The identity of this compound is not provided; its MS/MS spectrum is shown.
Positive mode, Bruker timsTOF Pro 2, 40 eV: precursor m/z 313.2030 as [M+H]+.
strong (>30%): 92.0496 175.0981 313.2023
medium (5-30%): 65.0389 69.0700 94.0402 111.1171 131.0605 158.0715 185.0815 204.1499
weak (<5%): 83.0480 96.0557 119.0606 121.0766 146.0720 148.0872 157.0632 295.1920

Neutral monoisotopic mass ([M+H]+): 313.2030 - 1.0073 = 312.1957 Da
10 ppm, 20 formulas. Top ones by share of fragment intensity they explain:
C15H25FN4O2 -1.4 ppm, 67%
C18H24N4O +2.3 ppm, 97%
C11H21FN10 +7.2 ppm, 91%
C15H28N4OS -8.5 ppm, 66%
Peak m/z 295.1920 is consistent with C18H23N4+, a subformula of C18H24N4O but not of C11H21FN10.
Best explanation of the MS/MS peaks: C18H24N4O (+2.3 ppm, RDBE 9).
Here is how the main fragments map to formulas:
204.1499 C12H18N3+, loss of C6H7NO
185.0815 C10H9N4+, loss of C8H16O
175.0981 C9H11N4+, loss of C9H14O
158.0715 C9H8N3+, loss of C9H17NO
111.1171 C8H15+, loss of C10H10N4O
94.0402 C4H4N3+, loss of C14H21NO
92.0496 C6H6N+, loss of C12H19N3O
69.0700 C5H9+, loss of C13H16N4O
65.0389 C5H5+, loss of C13H20N4O
Likely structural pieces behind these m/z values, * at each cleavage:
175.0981 *Nc1cnn(Cc2ccccn2)c1
158.0715 *c1cnn(Cc2ccccn2)c1
111.1171 *C1CCCC(C)(C)C1
94.0402 *Cn1cc(N*)cn1
Solution: 3,3-dimethyl-N-{1-[(pyridin-2-yl)methyl]-1H-pyrazol-4-yl}cyclohexane-1-carboxamide (C18H24N4O), SMILES CC1(C)CCCC(C(=O)Nc2cnn(Cc3ccccn3)c2)C1.
